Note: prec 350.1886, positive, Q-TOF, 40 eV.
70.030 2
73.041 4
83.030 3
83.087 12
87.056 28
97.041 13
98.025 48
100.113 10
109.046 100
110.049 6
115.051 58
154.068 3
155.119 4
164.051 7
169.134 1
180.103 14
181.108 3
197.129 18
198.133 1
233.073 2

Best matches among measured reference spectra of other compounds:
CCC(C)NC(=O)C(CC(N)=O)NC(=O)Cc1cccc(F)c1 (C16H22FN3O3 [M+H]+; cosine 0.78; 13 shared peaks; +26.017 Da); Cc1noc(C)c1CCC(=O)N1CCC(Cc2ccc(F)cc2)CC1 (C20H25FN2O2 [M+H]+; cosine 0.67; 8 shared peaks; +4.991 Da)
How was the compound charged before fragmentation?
[M+H]+
Monoisotopic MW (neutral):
349.1802
Assigned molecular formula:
C18H24FN3O3
Are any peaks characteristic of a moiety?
109.046 = fluorobenzyl
Give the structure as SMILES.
NC(=O)CC(NC(=O)Cc1cccc(F)c1)C(=O)NC1CCCCC1
What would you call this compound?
N-cyclohexyl-2-[2-(3-fluorophenyl)acetamido]butanediamide
